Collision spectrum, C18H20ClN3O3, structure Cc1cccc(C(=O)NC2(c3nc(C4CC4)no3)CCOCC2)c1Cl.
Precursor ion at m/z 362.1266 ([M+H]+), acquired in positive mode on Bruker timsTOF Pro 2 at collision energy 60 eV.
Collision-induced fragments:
+++ >30% at m/z 125.0159 [C7H6Cl+], 153.0108 [C8H6ClO+].
++ 5-30% at m/z 89.0388 [C7H5+], 99.0000.
